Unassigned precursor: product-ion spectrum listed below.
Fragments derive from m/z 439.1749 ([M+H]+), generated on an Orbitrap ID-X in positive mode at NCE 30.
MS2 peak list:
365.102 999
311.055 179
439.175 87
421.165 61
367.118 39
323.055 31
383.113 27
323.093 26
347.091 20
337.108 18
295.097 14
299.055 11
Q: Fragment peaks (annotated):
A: 421.165 C25H25O6+, 367.118 C21H19O6+, 365.102 C21H17O6+, 323.055 C18H11O6+, 311.055 C17H11O6+
Q: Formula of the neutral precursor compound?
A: C25H26O7
Q: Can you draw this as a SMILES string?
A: C=C(C)C(O)Cc1c(O)cc(O)c2c(=O)c(CC=C(C)C)c(-c3ccc(O)cc3O)oc12
